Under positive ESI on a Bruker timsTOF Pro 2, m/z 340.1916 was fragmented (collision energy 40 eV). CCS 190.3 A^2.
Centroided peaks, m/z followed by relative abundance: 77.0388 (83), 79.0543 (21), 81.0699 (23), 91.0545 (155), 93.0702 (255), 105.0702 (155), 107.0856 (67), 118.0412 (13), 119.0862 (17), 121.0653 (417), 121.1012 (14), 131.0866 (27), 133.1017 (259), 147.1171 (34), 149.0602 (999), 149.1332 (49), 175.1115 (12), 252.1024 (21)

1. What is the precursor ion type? [M+H-H2O]+
2. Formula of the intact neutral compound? C21H27NO4
3. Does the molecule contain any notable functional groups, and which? ester, amide, alcohol, methoxy, benzene ring
4. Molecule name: methyl 4-{[2-(3-hydroxyadamantan-1-yl)acetamido]methyl}benzoate
5. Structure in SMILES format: COC(=O)c1ccc(CNC(=O)CC23CC4CC(CC(O)(C4)C2)C3)cc1
